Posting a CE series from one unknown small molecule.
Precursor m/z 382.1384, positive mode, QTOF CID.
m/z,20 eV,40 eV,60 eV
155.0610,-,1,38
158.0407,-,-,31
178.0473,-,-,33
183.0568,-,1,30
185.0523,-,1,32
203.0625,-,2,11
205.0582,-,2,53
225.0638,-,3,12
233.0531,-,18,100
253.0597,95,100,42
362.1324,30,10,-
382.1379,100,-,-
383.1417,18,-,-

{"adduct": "[M+H]+", "fragments": "362.1324 C18H18F2N3O3+; 225.0638 C11H8F3N2+", "formula": "C18H18F3N3O3", "name": "3-methyl-1-[1-(2-methylphenyl)-5-(trifluoromethyl)-1H-pyrazole-4-carbonyl]pyrrolidine-3-carboxylic acid", "smiles": "C1(C)(C(=O)O)CCN(C(=O)c2cnn(-c3ccccc3C)c2C(F)(F)F)C1"}
